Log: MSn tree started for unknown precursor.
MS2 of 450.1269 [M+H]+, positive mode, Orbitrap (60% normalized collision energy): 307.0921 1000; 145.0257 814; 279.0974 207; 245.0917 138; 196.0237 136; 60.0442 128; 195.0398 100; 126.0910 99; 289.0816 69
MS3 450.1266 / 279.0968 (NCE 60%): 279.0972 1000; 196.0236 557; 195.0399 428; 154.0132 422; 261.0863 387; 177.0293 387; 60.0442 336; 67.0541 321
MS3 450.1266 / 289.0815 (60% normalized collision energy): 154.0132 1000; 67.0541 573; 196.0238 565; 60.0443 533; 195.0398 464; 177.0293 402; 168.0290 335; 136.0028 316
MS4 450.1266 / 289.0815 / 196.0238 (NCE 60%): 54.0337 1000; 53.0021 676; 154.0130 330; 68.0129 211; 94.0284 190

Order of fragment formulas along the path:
C21H19F3N3O5+, minus C7H6F3N gives C14H13N2O5+
Q: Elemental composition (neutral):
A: C21H18F3N3O5
Q: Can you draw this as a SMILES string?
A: O=C(NCc1c(F)cc(F)cc1F)c1cn2c(c(O)c1=O)C(=O)N1C3CCC(C3)OC1C2
Q: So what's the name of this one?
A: Bictegravir
